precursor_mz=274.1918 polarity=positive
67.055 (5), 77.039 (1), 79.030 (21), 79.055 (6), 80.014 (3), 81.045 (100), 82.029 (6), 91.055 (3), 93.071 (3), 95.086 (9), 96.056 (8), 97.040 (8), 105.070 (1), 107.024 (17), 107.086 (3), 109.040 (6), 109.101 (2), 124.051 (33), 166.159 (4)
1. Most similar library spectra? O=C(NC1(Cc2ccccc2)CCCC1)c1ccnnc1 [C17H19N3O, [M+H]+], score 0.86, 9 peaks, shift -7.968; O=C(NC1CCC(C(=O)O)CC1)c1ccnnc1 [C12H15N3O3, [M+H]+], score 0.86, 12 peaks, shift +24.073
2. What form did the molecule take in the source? [M+H]+
3. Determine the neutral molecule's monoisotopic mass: 273.1841
4. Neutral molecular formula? C16H23N3O
5. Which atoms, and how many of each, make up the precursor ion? C16H24N3O+
6. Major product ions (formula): 124.051 C5H6N3O+, 109.040 C5H5N2O+, 107.024 C5H3N2O+, 96.056 C4H6N3+, 95.086 C7H11+, 81.045 C4H5N2+, 79.055 C6H7+, 79.030 C4H3N2+
7. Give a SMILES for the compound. O=C(NC1CCC2(CCCCC2)CC1)c1ccnnc1
8. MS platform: Bruker timsTOF Pro 2
9. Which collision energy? 60 eV
10. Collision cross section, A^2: 180.8
